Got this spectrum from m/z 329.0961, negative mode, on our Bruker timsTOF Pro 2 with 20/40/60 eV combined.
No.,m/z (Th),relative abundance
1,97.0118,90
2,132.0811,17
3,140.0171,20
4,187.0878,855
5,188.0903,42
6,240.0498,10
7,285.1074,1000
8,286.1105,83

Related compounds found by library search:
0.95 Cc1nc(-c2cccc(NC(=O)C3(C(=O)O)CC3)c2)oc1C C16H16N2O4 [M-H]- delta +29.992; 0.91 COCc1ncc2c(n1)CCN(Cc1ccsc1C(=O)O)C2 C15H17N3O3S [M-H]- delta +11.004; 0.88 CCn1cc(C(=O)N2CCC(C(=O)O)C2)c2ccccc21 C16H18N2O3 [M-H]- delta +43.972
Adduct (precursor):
[M-H]-
Candidate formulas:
C16H20ClFO4 (-0.1 ppm), C17H18N2O3S (-1.3 ppm), C13H21ClF2O5 (-3.6 ppm), C12H15F5N2O3 (+9.4 ppm); 75 CHNOPSFCl formulas within 10 ppm
Candidate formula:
C17H18N2O3S
Note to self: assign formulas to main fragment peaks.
285.1074 C16H17N2OS-, 187.0878 C11H11N2O-, 97.0118 C5H5S-
Which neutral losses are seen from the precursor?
CO2 (carbon dioxide) to 285.1074
Note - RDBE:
10
Name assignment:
4-{[2-(3-methylphenyl)-3-oxopiperazin-1-yl]methyl}thiophene-2-carboxylic acid
Write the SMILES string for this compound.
Cc1cccc(C2C(=O)NCCN2Cc2csc(C(=O)O)c2)c1
